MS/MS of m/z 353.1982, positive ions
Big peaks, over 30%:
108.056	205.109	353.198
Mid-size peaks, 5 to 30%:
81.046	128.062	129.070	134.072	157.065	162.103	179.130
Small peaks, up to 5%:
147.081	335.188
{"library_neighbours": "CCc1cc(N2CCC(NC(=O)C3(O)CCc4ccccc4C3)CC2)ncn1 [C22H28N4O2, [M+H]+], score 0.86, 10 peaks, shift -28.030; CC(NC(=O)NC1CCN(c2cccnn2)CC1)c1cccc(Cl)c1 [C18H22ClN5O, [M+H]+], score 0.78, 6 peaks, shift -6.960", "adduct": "[M+H]+", "candidate_formulas": "C17H25FN4O3 (-0.4 ppm), C20H24N4O2 (+2.8 ppm), C12H25F5N4O2 (+3.3 ppm), C20H32OS2 (+4.2 ppm), C12H28N6O4S (+4.7 ppm); 39 CHNOPSFCl formulas within 10 ppm", "formula": "C20H24N4O2", "precursor_ion": "C20H25N4O2+", "smiles": "O=C(NC1CCN(c2cccnn2)CC1)C1(O)CCc2ccccc2C1", "instrument": "Bruker timsTOF Pro 2", "collision_energy": "stepped 20/40/60 eV", "ccs": "185.2"}
